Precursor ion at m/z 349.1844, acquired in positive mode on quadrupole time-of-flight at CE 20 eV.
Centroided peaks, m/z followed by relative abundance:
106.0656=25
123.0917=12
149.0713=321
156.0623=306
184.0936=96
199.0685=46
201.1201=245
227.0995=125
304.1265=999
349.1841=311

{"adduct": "[M+H]+", "precursor_ion": "C18H23F2N4O+", "formula": "C18H22F2N4O", "groups": "tertiary amine, urea, benzene ring, pyridine, aryl fluoride", "smiles": "CC(NC(=O)NCC(c1c(F)cccc1F)N(C)C)c1cccnc1"}
